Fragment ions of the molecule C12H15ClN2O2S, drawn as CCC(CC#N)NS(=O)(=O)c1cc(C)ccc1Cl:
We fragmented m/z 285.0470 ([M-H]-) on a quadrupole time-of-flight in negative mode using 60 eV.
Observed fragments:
over 30%	77.964
5 to 30%	104.050,63.962
CCS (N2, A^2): 160.0
